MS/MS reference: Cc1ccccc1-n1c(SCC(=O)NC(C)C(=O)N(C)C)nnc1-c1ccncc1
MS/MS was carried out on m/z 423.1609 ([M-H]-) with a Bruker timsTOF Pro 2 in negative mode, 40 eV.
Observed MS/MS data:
[267.071, 100] (C14H11N4S-);[131.062, 35];[235.100, 26] (C14H11N4-);[141.996, 14] (C5H4NO2S-);[176.016, 11];[141.065, 2] (C6H9N2O2-)
Collision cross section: 195.6
